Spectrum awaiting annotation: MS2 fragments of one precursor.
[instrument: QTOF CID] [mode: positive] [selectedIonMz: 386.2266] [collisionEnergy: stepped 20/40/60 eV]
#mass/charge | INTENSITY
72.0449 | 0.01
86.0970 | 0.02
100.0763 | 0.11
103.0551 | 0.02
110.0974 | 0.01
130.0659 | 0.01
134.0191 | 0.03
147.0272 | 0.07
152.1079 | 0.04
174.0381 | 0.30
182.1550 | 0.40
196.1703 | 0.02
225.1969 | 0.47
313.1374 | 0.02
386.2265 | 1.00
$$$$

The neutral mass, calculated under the [M+H]+ assumption, is 386.2266 - 1.0073 = 385.2193 Da.
Taking C22H31N3OS from the 50 candidates at 10 ppm (+1.4 ppm error, RDBE 9).
Fragment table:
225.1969 C13H25N2O+, loss of C9H7NS
182.1550 C11H20NO+, loss of C11H12N2S
174.0381 C10H8NS+, loss of C12H24N2O
152.1079 C9H14NO+, loss of C13H18N2S
100.0763 C5H10NO+, loss of C17H22N2S
Each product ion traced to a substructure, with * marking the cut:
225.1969 *CN1CCC(CCC(=O)N(CC)CC)CC1
174.0381 *Cc1ncc(-c2ccccc2)s1
152.1079 *CN1CCC(CCC(*)=O)CC1
100.0763 *C(=O)N(CC)CC
Everything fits CCN(CC)C(=O)CCC1CCN(Cc2ncc(-c3ccccc3)s2)CC1, a C22H31N3OS molecule.
